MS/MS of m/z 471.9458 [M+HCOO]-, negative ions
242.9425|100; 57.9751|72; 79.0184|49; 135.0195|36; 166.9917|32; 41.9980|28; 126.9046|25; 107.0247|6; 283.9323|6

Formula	C14H10IN3O3S
Fragments	166.9917 C6H3N2O2S-, 135.0195 C6H3N2O2-, 126.9046 I-, 57.9751 CNS-, 41.9980 CNO-
Smiles	O=C(CSc1nnc(-c2ccco2)o1)Nc1ccc(I)cc1
Instrument	Orbitrap ID-X
Collision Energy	NCE 60%
